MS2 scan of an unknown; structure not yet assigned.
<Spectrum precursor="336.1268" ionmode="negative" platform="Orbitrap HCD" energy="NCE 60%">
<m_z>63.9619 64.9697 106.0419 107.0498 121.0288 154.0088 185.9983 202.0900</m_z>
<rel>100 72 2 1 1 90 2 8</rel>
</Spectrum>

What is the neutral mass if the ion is [M-H]-? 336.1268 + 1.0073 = 337.1341 Da.
Entry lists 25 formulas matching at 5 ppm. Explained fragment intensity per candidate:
C12H24ClN5O2S +0.5 ppm, 99%
C11H24N5O3PS +1.0 ppm, 99%
C17H23NO4S -2.1 ppm, 100%
C10H20FN7O3S +2.5 ppm, 99%
C10H23N7O2S2 -4.1 ppm, 99%
Of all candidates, C17H23NO4S explains the product ions best (-2.1 ppm, RDBE 7).
Reading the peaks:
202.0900 C9H16NO2S-, loss of C8H6O2
154.0088 C7H6O2S-, loss of C10H16NO2
64.9697 HO2S-, loss of C17H21NO2
63.9619 O2S-, loss of C17H22NO2
Here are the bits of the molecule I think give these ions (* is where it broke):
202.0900 *S(=O)(=O)N1CCC(C2CCCC2)C1
154.0088 *Cc1cccc(S(*)(=O)=O)c1
We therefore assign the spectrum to O=C(O)Cc1cccc(S(=O)(=O)N2CCC(C3CCCC3)C2)c1, a compound of formula C17H23NO4S.
